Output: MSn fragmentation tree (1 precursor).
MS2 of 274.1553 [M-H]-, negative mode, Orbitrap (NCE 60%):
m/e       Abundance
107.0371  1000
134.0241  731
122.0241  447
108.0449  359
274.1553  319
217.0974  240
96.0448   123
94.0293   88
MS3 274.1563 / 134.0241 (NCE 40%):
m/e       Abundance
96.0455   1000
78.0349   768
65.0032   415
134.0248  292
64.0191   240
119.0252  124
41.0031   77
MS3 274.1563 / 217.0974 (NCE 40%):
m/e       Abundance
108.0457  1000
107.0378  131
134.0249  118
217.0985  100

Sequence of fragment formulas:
C15H20N3O2-, minus C8H16N2 gives C7H4NO2-
C15H20N3O2-, minus C3H7N gives C12H13N2O2-
Assigned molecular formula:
C15H21N3O2
Tentative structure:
CN1CC2CN(C(=O)Cc3cncc(O)c3)CC2(C)C1
Any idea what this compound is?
rac-1-[(3aR,6aS)-3a,5-dimethyl-octahydropyrrolo[3,4-c]pyrrol-2-yl]-2-(5-hydroxypyridin-3-yl)ethan-1-one
